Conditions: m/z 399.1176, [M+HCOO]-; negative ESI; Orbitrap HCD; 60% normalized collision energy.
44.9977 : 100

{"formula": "C17H17F3N2O3", "precursor_ion": "C18H18F3N2O5-", "smiles": "O=C(c1ccc(-c2cnco2)cc1)N1CCCC(O)(C(F)(F)F)CC1"}
